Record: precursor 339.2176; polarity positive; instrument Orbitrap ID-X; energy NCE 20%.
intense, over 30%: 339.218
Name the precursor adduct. [M+H]+. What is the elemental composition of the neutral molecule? C20H26N4O.
